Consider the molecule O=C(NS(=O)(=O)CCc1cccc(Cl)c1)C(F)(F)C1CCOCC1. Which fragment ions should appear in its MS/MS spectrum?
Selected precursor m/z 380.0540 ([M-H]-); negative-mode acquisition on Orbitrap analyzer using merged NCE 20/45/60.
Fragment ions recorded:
S (above 30% of base peak): 41.9983, 178.0683, 380.0536 | M (5-30%): 128.0518, 158.0624 | W (below 5%): 110.0410
